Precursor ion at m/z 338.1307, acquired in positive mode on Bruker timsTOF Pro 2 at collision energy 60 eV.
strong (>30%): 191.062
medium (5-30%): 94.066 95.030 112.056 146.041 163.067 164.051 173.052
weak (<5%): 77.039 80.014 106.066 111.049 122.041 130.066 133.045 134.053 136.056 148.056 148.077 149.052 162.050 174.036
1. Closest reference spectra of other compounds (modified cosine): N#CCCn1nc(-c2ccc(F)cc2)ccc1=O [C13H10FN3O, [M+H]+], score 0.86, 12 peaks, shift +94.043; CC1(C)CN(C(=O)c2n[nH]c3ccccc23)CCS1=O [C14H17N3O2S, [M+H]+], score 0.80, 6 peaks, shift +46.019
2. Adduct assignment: [M+H]+
3. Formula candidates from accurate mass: C12H21F5NO2P (+1.2 ppm), C19H16FN3O2 (+2.3 ppm), C11H23ClF3N3OS (+9.4 ppm), C17H15F4N3 (+9.5 ppm); 63 CHNOPSFCl formulas within 10 ppm
4. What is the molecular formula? C19H16FN3O2
5. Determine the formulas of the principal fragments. 191.062 C10H8FN2O+, 173.052 C10H6FN2+, 95.030 C6H4F+
6. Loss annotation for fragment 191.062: C9H9NO
7. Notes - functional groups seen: amide, benzene ring, aryl fluoride
8. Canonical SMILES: c1cc(F)ccc1-c1ccc(=O)n(CCC(=O)Nc2ccccc2)n1
9. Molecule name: 3-[3-(4-fluorophenyl)-6-oxo-1,6-dihydropyridazin-1-yl]-N-phenylpropanamide
